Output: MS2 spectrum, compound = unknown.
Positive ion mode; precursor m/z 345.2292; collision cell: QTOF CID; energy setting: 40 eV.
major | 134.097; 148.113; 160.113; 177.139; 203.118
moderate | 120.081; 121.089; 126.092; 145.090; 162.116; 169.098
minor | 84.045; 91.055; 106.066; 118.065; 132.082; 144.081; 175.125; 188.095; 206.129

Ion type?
[M+H]+
Determine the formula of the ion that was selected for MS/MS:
C19H29N4O2+
Deduce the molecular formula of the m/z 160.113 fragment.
C11H14N+
Suggest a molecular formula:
C19H28N4O2
Rings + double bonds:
8
Proposed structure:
CC1CN(C)c2ccccc2CN1C(=O)NCC1CCN(C)C(=O)C1
